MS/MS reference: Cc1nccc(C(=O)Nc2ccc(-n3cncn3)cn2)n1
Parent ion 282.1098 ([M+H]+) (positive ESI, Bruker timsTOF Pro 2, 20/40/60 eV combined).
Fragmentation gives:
over 30%	188.057	282.110
5 to 30%	91.030	93.045	95.061	118.041	134.035	145.052	254.116	264.100
up to 5%	78.035	105.045	107.024	119.024	133.040	146.036	161.047	255.099
